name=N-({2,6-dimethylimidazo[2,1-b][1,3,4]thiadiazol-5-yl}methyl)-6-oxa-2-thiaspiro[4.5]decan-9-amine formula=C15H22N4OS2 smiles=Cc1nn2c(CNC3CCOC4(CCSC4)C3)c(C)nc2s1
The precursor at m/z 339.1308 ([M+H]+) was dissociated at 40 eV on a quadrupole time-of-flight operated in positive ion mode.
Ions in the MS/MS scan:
# ProductMz|INTENSITY (%)|assignment
86.007|5|
113.018|22|
113.043|4|C6H9S+
154.044|98|C6H8N3S+
166.044|100|C7H8N3S+
Ion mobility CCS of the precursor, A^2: 172.9
